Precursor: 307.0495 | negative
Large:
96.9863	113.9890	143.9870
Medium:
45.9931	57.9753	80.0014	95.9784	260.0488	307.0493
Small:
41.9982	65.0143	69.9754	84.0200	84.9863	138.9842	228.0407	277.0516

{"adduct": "[M-H]-", "formula": "C12H12N4O4S", "fragments": "260.0488 C12H10N3O2S-; 143.9870 C3H2N3O2S-; 113.9890 C3H2N2OS-; 96.9863 C3HN2S-; 95.9784 C3N2S-", "rdbe": "9", "groups": "methoxy; nitro; urea; benzene ring; thiazole", "smiles": "COc1ccc(CNC(=O)Nc2ncc([N+](=O)[O-])s2)cc1", "name": "AR-A014418", "instrument": "Orbitrap ID-X, MSn scans merged into one pseudo-MS2", "collision_energy": "NCE 20/30/40/60 merged"}
